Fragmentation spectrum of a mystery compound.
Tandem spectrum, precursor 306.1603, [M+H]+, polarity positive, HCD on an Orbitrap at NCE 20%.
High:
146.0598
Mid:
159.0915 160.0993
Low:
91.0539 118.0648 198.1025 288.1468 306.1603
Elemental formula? C19H19N3O. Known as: (2-methoxyphenyl)(3-methyl-5-phenyl-4,5-dihydro-1H-pyrazol-1-yl)acetonitrile. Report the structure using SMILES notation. COc1ccccc1C(C#N)N1N=C(C)CC1c1ccccc1.
